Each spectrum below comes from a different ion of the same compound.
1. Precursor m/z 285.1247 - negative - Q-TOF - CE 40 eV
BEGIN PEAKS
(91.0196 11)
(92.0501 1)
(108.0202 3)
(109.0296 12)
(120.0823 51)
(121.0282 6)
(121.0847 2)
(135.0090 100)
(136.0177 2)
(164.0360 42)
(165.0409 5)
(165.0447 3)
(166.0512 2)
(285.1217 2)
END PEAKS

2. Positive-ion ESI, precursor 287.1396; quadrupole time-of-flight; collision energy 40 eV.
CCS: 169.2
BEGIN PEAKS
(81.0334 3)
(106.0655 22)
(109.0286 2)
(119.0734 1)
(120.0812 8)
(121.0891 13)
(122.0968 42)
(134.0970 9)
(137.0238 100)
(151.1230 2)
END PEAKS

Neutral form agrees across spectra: 286.1320 from 285.1247 as [M-H]-; 286.1323 from 287.1396 as [M+H]+.
- Based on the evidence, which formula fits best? C16H18N2O3
- Determine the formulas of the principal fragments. from the [M+H]+ precursor, 137.0238 C7H5O3+, 134.0970 C9H12N+, 122.0968 C8H12N+, 121.0891 C8H11N+, 106.0655 C7H8N+
- Structural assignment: CC(C)(CNC(=O)c1ccc(O)cc1O)c1ccncc1
- Chemical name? 2,4-dihydroxy-N-[2-methyl-2-(pyridin-4-yl)propyl]benzamide
